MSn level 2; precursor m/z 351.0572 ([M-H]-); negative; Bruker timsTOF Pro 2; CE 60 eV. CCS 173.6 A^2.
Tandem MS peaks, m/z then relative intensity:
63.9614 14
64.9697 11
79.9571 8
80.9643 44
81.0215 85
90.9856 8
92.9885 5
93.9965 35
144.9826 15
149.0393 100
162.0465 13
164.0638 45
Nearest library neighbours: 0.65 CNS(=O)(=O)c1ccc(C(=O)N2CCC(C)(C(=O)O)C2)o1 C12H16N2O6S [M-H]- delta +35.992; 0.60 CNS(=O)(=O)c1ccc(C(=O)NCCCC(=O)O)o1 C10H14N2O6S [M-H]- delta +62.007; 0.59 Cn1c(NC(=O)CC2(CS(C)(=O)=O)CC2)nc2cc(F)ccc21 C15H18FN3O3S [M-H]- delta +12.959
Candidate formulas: C14H13FN4O4S (+0.9 ppm), C16H14ClFN2O4 (+5.3 ppm), C9H19F2N2O6PS (-7.0 ppm), C10H19ClF2N2O5S (-7.5 ppm), C11H17N2O9P (-7.6 ppm); 133 CHNOPSFCl formulas within 10 ppm
Formula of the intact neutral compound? C14H13FN4O4S
Mass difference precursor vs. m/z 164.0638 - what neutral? C6H5NO4S
Hydrogen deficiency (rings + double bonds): 10
Inferred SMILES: CNS(=O)(=O)c1ccc(C(=O)Nc2nc3cc(F)ccc3n2C)o1
